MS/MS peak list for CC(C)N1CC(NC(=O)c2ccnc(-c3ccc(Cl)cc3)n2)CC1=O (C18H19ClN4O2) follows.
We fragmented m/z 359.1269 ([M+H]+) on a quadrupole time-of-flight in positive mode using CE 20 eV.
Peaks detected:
84.0455|8 = C4H6NO+ / 126.0920|100 = C7H12NO+ / 234.0438|13 = C11H9ClN3O+ / 317.0805|7 = C15H14ClN4O2+ / 359.1285|76 = C18H20ClN4O2+
